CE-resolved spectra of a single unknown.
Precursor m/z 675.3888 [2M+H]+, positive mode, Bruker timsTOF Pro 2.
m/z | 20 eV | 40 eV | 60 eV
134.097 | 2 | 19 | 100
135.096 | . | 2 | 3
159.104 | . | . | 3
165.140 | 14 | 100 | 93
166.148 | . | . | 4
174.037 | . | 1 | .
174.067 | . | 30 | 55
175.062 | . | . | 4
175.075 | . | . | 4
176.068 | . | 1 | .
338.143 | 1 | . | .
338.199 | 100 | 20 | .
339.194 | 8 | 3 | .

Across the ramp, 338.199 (C19H24N5O+) is the base peak at the low end and 134.097 (C9H12N+) at the high end.
Question: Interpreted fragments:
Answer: 338.199 C19H24N5O+; 174.067 C9H8N3O+; 165.140 C10H17N2+; 134.097 C9H12N+
Question: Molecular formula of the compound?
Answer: C19H23N5O
Question: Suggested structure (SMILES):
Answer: CN(Cc1cccc(N(C)C)c1)Cc1c(O)nnn1-c1ccccc1
